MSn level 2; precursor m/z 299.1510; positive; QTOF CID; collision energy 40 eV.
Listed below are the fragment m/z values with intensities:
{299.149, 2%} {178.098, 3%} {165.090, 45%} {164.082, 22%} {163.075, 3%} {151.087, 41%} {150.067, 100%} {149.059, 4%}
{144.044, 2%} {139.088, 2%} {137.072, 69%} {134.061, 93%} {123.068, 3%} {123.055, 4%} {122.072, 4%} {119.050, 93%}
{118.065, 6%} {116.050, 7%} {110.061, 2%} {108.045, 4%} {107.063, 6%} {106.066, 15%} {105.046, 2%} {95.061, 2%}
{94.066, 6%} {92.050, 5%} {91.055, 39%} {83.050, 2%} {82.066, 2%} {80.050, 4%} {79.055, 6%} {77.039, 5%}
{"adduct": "[M+H]+", "formula": "C16H18N4O2", "smiles": "COc1cc2c(nn1)CCN(Cc1cccc(C(N)=O)c1)C2", "name": "3-({3-methoxy-5H,6H,7H,8H-pyrido[4,3-c]pyridazin-6-yl}methyl)benzamide"}
